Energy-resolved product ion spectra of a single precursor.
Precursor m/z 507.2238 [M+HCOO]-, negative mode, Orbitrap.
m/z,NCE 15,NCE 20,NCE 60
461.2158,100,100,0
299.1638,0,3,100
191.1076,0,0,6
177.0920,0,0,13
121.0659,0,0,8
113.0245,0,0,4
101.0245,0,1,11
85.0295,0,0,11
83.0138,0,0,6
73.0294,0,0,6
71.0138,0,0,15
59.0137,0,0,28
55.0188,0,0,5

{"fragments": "461.2158 C25H33O8-, 177.0920 C11H13O2-, 101.0245 C4H5O3-, 85.0295 C4H5O2-, 71.0138 C3H3O2-, 59.0137 C2H3O2-", "formula": "C25H34O8", "class": "Linear diarylheptanoids", "np_class": "Shikimates and Phenylpropanoids > Diarylheptanoids", "smiles": "Oc1ccc(CCC(CCCCc2ccc(O)cc2)OC2OC(CO)C(O)C(O)C2O)cc1", "name": "(2r,3r,4s,5s,6r)-2-[1,7-bis(4-hydroxyphenyl)heptan-3-yloxy]-6-(hydroxymethyl)oxane-3,4,5-triol", "reported_from": "Parthenocissus tricuspidata, Acer maximowiczianum and 3 more"}
